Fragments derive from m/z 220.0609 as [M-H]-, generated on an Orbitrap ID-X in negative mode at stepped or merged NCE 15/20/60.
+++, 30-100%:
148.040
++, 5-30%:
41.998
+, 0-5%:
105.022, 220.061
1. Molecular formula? C11H11NO4
2. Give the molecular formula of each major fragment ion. 148.040 C8H6NO2-; 41.998 CNO-
3. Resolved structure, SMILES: Cc1ccc2oc(=O)n(CCC(=O)O)c2c1
